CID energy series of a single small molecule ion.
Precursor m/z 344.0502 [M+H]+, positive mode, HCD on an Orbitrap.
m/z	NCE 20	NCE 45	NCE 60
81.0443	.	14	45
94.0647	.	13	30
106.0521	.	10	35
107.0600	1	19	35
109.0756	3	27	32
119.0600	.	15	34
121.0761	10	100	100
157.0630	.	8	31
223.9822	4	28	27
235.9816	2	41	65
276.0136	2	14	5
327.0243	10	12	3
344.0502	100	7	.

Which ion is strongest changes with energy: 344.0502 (C15H15BrN5+) at the low end, 121.0761 (C7H9N2+) at the high end.
fragments: 327.0243 C15H12BrN4+, 276.0136 C12H11BrN3+, 235.9816 C9H7BrN3+, 223.9822 C8H7BrN3+, 157.0630 C9H7N3+, 121.0761 C7H9N2+, 119.0600 C7H7N2+, 109.0756 C6H9N2+
formula: C15H14BrN5
smiles: Brc1ccc2ncnc(N3CC(Cn4ccnc4)C3)c2c1
name: 6-bromo-4-{3-[(1H-imidazol-1-yl)methyl]azetidin-1-yl}quinazoline
